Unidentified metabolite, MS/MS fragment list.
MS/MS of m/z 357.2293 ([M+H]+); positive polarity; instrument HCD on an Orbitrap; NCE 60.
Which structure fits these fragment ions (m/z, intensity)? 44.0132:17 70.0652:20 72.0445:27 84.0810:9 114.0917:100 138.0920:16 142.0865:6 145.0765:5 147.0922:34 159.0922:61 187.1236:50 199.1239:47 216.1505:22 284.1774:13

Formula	C20H28N4O2
Groups	amide, benzene ring, piperidine, imidazole
Smiles	C1CC(c2nc3ccc(C)cc3[nH]2)CN(C(=O)CCCC(=O)NCC)C1
